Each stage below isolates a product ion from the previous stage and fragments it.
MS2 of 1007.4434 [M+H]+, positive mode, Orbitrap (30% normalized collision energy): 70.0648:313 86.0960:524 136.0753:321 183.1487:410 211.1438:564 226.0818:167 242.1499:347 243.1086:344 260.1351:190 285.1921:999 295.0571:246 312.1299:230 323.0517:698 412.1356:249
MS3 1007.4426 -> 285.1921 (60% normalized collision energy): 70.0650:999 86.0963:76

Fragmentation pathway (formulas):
C43H67N12O12S2+ -(C30H42N8O9S2)-> C13H25N4O3+
Formula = C43H66N12O12S2
Np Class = Amino acids and Peptides > Oligopeptides
Smiles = CCC(C)C1NC(=O)C(Cc2ccc(O)cc2)NC(=O)C(N)CSSCC(C(=O)N2CCCC2C(=O)NC(CC(C)C)C(=O)NCC(N)=O)NC(=O)C(CC(N)=O)NC(=O)C(CCC(N)=O)NC1=O
Name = oxystin
Reported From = Oxystelma esculentum
